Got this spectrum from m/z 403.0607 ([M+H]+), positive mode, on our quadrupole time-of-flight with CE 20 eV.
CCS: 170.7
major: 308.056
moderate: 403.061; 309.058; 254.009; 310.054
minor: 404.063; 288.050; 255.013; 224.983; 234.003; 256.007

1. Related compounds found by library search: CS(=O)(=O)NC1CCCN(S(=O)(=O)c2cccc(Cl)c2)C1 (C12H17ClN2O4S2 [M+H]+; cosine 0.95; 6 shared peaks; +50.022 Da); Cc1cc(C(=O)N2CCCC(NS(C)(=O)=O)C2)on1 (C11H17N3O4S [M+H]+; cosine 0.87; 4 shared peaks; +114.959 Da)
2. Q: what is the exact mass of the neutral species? 402.0531
3. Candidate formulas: C11H17ClF5N2O4P (-0.1 ppm), C13H17F3N2O5S2 (+0.8 ppm), C16H11FN6O4S (-3.1 ppm), C12H21ClFN4O2PS2 (+4.5 ppm); 262 CHNOPSFCl formulas within 10 ppm
4. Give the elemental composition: C13H17F3N2O5S2
5. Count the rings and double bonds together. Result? 5
6. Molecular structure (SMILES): CS(=O)(=O)NC1CCCN(S(=O)(=O)c2ccccc2OC(F)(F)F)C1
